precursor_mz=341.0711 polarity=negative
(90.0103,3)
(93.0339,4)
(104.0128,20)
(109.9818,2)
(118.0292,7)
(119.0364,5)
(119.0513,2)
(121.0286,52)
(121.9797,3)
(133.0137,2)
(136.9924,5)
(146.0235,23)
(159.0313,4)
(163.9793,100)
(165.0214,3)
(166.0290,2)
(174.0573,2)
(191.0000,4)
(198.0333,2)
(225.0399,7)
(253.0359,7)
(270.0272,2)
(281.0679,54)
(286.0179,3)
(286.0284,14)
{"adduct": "[M-H]-", "neutral_mass": "342.0787", "formula": "C16H14N4O3S", "fragments": "286.0284 C13H8N3O3S-, 281.0679 C14H9N4O3-, 253.0359 C12H5N4O3-, 225.0399 C11H5N4O2-, 146.0235 C8H4NO2-, 136.9924 C4HN4S-, 121.0286 C7H5O2-, 118.0292 C7H4NO-", "groups": "amide, nitrile, thioether, benzene ring, imidazole", "smiles": "N#Cc1c(NC(=O)Cc2ccc3c(c2)OCCO3)nc2n1CCS2", "instrument": "Bruker timsTOF Pro 2", "collision_energy": "40 eV", "ccs": "189.2"}
